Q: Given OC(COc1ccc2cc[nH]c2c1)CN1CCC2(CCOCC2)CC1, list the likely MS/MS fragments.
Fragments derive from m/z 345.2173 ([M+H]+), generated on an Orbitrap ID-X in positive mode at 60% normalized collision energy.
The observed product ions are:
{"mzs": [168.1384, 154.1227, 146.0601, 196.1698, 56.0495, 144.0809, 212.1649, 96.0808],
 "intensities": [100, 21, 10, 10, 10, 9, 8, 7],
 "ann": ["C10H18NO+", "C9H16NO+", "C9H8NO+", "C12H22NO+", "C3H6N+", "C10H10N+", "C12H22NO2+", "C6H10N+"]}
